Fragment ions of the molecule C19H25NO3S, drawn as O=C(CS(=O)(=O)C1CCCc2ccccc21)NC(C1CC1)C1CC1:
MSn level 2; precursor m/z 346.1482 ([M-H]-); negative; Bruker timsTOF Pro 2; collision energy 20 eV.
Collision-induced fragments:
#1 78.986: 0.05 (CH3O2S-)
#2 152.108: 0.14 (C9H14NO-)
#3 215.062: 1.00 (C9H13NO3S-)
#4 216.070: 0.42 (C9H14NO3S-)
#5 282.187: 0.12
#6 346.149: 0.58 (C19H24NO3S-)
Ion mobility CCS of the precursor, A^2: 183.3
